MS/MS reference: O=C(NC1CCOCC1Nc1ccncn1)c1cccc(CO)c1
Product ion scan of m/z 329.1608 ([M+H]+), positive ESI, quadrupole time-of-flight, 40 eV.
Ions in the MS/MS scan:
{83.050, 11%}(C5H7O+) {89.039, 17%}(C7H5+) {91.055, 4%}(C7H7+) {96.056, 29%}(C4H6N3+) {107.050, 10%}(C7H7O+) {108.056, 18%}(C5H6N3+) {119.050, 11%}(C8H7O+) {122.072, 7%}(C6H8N3+) {134.061, 6%}(C8H8NO+) {135.045, 100%}(C8H7O2+) {146.071, 4%}(C8H8N3+) {148.088, 8%}(C8H10N3+) {150.067, 12%}(C7H8N3O+) {160.087, 6%}(C9H10N3+) {178.098, 37%}(C9H12N3O+) {216.102, 3%}(C13H14NO2+) {311.151, 8%}(C17H19N4O2+) {329.161, 3%}(C17H21N4O3+)
